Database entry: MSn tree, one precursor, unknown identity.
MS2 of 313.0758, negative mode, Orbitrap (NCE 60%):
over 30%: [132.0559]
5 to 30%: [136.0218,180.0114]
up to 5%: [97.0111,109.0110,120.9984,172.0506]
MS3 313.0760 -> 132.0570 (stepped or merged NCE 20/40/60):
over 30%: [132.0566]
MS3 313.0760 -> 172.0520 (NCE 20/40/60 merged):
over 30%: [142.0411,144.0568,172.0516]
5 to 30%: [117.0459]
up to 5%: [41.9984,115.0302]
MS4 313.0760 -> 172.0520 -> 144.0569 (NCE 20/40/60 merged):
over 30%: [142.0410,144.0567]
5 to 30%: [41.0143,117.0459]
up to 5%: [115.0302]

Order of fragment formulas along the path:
C15H13N4O2S- -(C8H7NO2S)-> C7H6N3-
C15H13N4O2S- -(C6H7NOS)-> C9H6N3O- -(CO)-> C8H6N3-
What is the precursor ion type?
[M-H]-
State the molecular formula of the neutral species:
C15H14N4O2S
Enter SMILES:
Cc1ccsc1C(=O)NCC(=O)Nc1nc2ccccc2[nH]1
Substance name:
N-(1H-1,3-BENZODIAZOL-2-YL)-2-[(3-METHYLTHIOPHEN-2-YL)FORMAMIDO]ACETAMIDE
